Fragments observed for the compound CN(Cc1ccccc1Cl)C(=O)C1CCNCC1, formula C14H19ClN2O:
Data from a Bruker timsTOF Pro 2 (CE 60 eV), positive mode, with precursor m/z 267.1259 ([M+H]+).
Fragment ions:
Peak m/z: 77.040 84.081 89.039 93.058 94.066 99.000 112.076 125.016
rel. int.: 7 11 19 4 12 12 3 100
